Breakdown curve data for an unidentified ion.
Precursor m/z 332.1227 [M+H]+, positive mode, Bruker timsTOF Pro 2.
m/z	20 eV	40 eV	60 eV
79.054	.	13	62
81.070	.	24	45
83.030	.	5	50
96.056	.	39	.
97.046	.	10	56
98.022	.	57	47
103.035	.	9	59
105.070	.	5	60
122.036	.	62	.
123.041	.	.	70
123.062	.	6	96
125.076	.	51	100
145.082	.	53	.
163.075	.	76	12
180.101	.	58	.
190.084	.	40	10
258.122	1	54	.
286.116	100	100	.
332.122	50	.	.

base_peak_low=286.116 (C13H15F3N3O+); base_peak_high=125.076 (C8H10F+)
Major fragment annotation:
286.116 C13H15F3N3O+, 258.122 C12H15F3N3+, 190.084 C9H11F3N+, 180.101 C8H13F3N+, 145.082 C8H11F2+, 125.076 C8H10F+, 123.041 C5H6F3+, 103.035 C5H5F2+
Molecular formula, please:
C14H16F3N3O3
Give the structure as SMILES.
O=C(O)c1cnc(C(=O)NC(C2CCCCC2)C(F)(F)F)cn1
